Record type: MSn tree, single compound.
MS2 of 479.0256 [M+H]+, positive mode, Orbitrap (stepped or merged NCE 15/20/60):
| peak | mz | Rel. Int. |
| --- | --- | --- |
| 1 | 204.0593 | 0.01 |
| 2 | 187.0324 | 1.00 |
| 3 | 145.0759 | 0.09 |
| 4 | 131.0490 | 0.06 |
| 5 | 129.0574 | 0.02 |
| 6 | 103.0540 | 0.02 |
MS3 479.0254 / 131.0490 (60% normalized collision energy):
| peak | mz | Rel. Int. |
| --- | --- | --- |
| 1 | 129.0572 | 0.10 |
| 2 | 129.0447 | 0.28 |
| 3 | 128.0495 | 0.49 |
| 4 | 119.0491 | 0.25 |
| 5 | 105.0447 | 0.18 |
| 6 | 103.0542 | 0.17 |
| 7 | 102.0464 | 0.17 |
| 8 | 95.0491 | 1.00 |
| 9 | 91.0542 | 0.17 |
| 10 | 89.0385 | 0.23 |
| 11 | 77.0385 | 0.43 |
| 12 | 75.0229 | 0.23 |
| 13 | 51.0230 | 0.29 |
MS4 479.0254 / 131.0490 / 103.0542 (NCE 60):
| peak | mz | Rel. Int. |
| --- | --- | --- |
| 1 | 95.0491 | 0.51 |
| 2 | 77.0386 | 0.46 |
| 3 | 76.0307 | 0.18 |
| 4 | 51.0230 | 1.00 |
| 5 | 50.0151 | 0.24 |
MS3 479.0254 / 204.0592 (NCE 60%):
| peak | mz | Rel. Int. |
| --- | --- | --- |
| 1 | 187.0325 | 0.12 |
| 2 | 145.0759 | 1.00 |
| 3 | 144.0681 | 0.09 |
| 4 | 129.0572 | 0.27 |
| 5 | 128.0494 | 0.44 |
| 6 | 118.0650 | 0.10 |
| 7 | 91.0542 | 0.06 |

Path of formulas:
C21H18Cl3N4OS+, minus C12H11Cl3N4S gives C9H7O+, minus CO gives C8H7+
C21H18Cl3N4OS+, minus C11H8Cl3NO gives C10H10N3S+
Formula: C21H17Cl3N4OS
Class: Cinnamic acid amides
Smiles: O=C(C=Cc1ccccc1)NC(NC(=S)Nc1cccc2cccnc12)C(Cl)(Cl)Cl
Name: salubrinal
